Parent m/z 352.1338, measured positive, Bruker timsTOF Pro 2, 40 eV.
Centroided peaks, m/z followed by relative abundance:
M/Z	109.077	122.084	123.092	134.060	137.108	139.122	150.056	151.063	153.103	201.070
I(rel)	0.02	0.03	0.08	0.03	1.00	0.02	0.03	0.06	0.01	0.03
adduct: [M+H]+
formula: C16H21N3O4S
smiles: CCc1nn(C)c(CC)c1S(=O)(=O)N(C)c1ccc(C(=O)O)cc1
